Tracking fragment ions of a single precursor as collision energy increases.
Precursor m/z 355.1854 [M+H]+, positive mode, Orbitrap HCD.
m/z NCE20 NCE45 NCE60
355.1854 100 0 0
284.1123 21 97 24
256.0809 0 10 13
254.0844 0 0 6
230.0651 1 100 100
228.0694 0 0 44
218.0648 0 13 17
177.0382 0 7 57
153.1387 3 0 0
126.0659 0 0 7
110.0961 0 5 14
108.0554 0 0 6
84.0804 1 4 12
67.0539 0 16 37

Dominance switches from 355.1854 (C16H22F3N6+) to 230.0651 (C8H7F3N5+) across the collision energy range.
Question: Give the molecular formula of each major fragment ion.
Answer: 284.1123 C12H13F3N5+; 256.0809 C10H9F3N5+; 230.0651 C8H7F3N5+; 218.0648 C7H7F3N5+; 110.0961 C7H12N+; 84.0804 C5H10N+; 67.0539 C5H7+
Question: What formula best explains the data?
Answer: C16H21F3N6
Question: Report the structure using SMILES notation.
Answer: Cc1cc(N2CCCC(N3CCCC3)C2)n2nc(C(F)(F)F)nc2n1
